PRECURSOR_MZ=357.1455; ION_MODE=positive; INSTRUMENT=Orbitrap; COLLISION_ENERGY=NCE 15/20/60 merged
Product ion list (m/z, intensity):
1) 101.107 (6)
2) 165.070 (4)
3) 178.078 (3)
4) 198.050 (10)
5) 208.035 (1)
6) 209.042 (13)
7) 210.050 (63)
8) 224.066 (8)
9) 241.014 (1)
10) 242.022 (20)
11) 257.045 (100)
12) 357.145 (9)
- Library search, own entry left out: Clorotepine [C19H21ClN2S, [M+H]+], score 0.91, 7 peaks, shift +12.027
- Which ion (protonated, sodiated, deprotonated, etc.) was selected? [M+H]+
- Mass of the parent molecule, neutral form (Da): 356.1381
- Formula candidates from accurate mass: C20H24N2S2 (+0.4 ppm), C19H20N2O5 (+2.8 ppm), C9H18F6N6O2 (-3.7 ppm); 37 CHNOPSFCl formulas within 5 ppm
- State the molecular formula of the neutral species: C20H24N2S2
- Which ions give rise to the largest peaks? 257.045 C15H13S2+, 242.022 C14H10S2+, 224.066 C15H12S+, 210.050 C14H10S+, 209.042 C14H9S+, 198.050 C13H10S+, 101.107 C5H13N2+
- Precursor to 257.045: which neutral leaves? C5H12N2
- Structure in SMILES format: CSc1ccc2c(c1)C(N1CCN(C)CC1)Cc1ccccc1S2
